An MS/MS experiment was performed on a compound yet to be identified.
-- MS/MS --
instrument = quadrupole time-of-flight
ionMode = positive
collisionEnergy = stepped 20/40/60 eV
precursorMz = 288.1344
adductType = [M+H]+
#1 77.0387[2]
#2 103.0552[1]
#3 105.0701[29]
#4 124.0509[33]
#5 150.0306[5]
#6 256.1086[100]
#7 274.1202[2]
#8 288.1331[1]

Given [M+H]+, one obtains M = 288.1344 - 1.0073 = 287.1271 Da.
For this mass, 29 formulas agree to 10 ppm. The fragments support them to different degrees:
C15H17N3O3 +0.5 ppm, 100%
C8H17N9OS -1.9 ppm, 100%
C10H18ClN7O +3.4 ppm, 100%
C12H18FN3O4 -3.5 ppm, 100%
C9H18N7O2P +4.1 ppm, 100%
Rather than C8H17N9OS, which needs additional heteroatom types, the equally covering C15H17N3O3 is selected (+0.5 ppm, RDBE 9).
Explaining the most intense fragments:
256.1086 C14H14N3O2+, loss of methanol (CH4O)
150.0306 C6H4N3O2+, loss of C9H14O
124.0509 C5H6N3O+, loss of C10H12O2
105.0701 C8H9+, loss of C7H9N3O3
Likely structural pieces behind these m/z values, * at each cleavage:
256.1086 *C(=O)c1cc(NC(=O)Cc2ccccc2C)n(C)n1
150.0306 *C(=O)Nc1cc(C(*)=O)nn1C
105.0701 *Cc1ccccc1C
With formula C15H17N3O3, the structure that explains the spectrum is COC(=O)c1cc(NC(=O)Cc2ccccc2C)n(C)n1.
